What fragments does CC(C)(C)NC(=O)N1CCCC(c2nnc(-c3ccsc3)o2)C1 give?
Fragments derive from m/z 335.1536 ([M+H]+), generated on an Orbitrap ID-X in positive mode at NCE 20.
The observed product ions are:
• 207.058=27
• 236.085=946
• 262.064=537
• 279.091=1000
• 335.153=357
